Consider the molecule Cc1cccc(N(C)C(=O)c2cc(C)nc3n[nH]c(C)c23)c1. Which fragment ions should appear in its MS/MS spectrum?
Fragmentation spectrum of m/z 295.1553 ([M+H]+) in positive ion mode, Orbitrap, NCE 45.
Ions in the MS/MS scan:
**large (above 30% of base peak)** 147.0789
**medium (5-30%)** 120.0806 122.0711 146.0712 148.0868 236.1184 252.1369 267.1605 295.1557
**small (below 5%)** 158.0964 162.0662 174.0662 176.0820 198.0914 226.1339 251.1281
